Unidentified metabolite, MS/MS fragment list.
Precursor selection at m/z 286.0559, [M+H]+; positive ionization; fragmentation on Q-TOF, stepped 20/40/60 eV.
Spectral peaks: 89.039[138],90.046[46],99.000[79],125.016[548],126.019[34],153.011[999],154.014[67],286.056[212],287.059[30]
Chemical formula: C12H10ClF2N3O
Structure, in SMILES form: Cc1ccc(C(=O)Nc2cnn(C(F)F)c2)cc1Cl
What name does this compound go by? 3-chloro-N-[1-(difluoromethyl)-1H-pyrazol-4-yl]-4-methylbenzamide
